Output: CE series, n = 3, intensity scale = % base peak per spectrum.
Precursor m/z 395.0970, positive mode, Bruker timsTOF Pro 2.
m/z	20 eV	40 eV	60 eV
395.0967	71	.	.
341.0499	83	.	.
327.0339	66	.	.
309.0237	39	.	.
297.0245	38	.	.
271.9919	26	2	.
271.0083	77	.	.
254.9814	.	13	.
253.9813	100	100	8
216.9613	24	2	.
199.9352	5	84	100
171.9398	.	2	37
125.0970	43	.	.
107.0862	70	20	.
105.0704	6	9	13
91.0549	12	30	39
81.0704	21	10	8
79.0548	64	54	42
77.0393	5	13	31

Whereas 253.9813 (C10H9BrNO2+) is the most intense fragment under gentle conditions, 199.9352 (C6H3BrNO2+) prevails under harsh ones.
The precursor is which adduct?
[M+H]+
Molecular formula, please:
C18H23BrN2O3
Structure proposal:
O=C(NC1CCOC(C2CC2)C1)c1cc(Br)cnc1OCC1CC1
